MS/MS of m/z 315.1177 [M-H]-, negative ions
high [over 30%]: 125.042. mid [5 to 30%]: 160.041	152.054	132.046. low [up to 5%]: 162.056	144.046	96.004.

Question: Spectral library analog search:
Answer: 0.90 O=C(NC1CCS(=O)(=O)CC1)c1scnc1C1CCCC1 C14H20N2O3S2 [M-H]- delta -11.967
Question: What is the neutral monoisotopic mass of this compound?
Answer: 316.1245
Question: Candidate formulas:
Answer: C17H20N2O2S (+1.4 ppm), C13H26ClFO3S (-8.1 ppm), C9H17ClN10O (-8.1 ppm), C10H20F3N4O2P (-8.3 ppm); 51 CHNOPSFCl formulas within 10 ppm
Question: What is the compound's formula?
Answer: C17H20N2O2S
Question: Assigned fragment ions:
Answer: 152.054 C8H10NS-, 132.046 C8H6NO-
Question: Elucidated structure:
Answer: O=C(NCc1cccc(CO)c1)c1scnc1C1CCCC1
Question: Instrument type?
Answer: Bruker timsTOF Pro 2
Question: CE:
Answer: 40 eV
Question: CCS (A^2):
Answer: 182.0
